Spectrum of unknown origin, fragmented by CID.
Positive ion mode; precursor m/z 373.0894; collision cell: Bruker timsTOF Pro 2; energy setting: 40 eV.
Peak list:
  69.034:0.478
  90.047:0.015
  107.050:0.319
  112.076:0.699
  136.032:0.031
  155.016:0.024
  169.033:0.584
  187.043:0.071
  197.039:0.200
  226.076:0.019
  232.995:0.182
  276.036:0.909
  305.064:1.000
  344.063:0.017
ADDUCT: [M+H]+
NEUTRAL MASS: 372.0814
PRECURSOR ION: C15H21N2O5S2+
FRAGMENTS: 305.064 C11H17N2O4S2+, 276.036 C10H14NO4S2+, 112.076 C6H10NO+
FORMULA: C15H20N2O5S2
GROUPS: amide, sulfonamide, benzene ring
SMILES: Cc1ccc(S(C)(=O)=O)cc1S(=O)(=O)N1CCN(C(=O)C2CC2)C1
